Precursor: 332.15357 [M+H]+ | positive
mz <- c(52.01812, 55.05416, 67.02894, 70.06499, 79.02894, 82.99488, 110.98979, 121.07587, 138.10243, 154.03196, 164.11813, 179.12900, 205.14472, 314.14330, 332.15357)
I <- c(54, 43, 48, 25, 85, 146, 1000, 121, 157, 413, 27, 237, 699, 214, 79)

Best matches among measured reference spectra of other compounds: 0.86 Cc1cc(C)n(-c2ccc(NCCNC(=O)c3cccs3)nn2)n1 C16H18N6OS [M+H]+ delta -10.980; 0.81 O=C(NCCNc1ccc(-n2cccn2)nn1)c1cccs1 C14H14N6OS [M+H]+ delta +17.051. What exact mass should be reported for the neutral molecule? 331.1467. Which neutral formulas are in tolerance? C16H21N5OS (-1.2 ppm), C13H27F2NO2S2 (+3.5 ppm), C17H22N3O2P (+4.0 ppm), C8H20ClF2N9O (+4.7 ppm), C13H28ClFNO3P (-5.0 ppm); 21 CHNOPSFCl formulas within 5 ppm. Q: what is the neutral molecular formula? C16H21N5OS. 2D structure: Cc1nc(NCCNC(=O)c2cccs2)cc(N2CCCC2)n1. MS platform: Orbitrap ID-X, MSn scans merged into one pseudo-MS2. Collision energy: merged NCE 20/40/45/60.
